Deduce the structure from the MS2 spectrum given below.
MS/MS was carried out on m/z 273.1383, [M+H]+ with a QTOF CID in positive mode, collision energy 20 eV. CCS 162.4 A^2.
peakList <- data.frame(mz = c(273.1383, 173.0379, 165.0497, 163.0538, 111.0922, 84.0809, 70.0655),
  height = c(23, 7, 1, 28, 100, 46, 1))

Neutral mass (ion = [M+H]+): 273.1383 - 1.0073 = 272.1310 Da.
Mass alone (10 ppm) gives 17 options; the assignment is C11H20N4O2S, error +1.2 ppm, RDBE 4.
Peak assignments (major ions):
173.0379 C6H9N2O2S+, loss of C5H12N2
163.0538 C5H11N2O2S+, loss of C6H10N2
111.0922 C6H11N2+, loss of C5H10N2O2S
84.0809 C5H10N+, loss of C6H11N3O2S; tetrahydropyridinium (piperidine type)
Match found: C11H20N4O2S / Cc1nn(C)c(C)c1S(=O)(=O)NC1CCCNC1
